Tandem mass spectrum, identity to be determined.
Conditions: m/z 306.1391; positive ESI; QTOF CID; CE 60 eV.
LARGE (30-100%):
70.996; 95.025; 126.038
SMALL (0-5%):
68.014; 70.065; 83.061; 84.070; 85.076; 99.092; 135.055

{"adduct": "[M+H]+", "formula": "C14H19N5OS", "smiles": "c1[nH]ncc1C(=O)N1CCN(Cc2csc(CC)n2)CC1"}
